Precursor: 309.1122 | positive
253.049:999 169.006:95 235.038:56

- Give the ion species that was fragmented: [M+H]+
- Neutral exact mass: 308.1040
- Candidate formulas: C14H17ClN4O2 (+3.0 ppm), C7H19F3N6S2 (-5.0 ppm), C17H21FS2 (-6.3 ppm), C7H13F5N6O2 (+9.4 ppm), C11H17FN2O7 (+9.6 ppm); 52 CHNOPSFCl formulas within 10 ppm
- Identify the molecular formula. C14H17ClN4O2
- Molecular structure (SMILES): COc1cc(C(=O)Nc2ncnn2C(C)(C)C)ccc1Cl
- Instrument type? Bruker timsTOF Pro 2
- CE: 20 eV
